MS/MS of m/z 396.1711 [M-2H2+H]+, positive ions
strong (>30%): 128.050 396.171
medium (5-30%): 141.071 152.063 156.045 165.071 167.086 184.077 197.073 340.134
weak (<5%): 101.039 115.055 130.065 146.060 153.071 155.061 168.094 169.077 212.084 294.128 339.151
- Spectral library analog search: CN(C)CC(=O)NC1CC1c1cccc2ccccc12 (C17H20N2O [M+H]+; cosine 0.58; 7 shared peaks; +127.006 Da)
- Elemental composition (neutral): C25H25N3O2
- Total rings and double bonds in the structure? 15
- What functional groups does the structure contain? alcohol; tertiary amine; benzene ring
- What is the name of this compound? 1-[3-(5-methyl-1,3,4-oxadiazol-2-yl)-1,2,3,4-tetrahydroisoquinolin-2-yl]-3-(naphthalen-2-yl)propan-2-ol
- SMILES: Cc1nnc(C2Cc3ccccc3CN2CC(O)Cc2ccc3ccccc3c2)o1
- Instrument: Bruker timsTOF Pro 2
- Energy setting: stepped 20/40/60 eV
- Collision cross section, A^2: 191.1
